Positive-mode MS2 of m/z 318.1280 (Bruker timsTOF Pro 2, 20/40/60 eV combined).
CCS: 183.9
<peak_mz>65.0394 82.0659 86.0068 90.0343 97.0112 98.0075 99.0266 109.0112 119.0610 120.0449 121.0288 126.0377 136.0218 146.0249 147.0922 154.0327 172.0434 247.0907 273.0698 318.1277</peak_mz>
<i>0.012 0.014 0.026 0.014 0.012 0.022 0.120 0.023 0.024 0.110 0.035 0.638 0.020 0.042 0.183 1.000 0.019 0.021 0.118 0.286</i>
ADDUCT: [M+H]+
NEUTRAL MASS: 317.1198
CANDIDATE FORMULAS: C16H19N3O2S (+2.9 ppm), C15H21ClFNO3 (+4.2 ppm), C12H25ClFNO3S (-6.5 ppm), C21H19NS (-9.8 ppm); 50 CHNOPSFCl formulas within 10 ppm
FORMULA: C16H19N3O2S
PRECURSOR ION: C16H20N3O2S+
NEUTRAL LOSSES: C2H7N (dimethylamine or ethylamine) to 273.0698
SMILES: CCNC(=O)c1ccc(NC(=O)c2ncsc2C(C)C)cc1
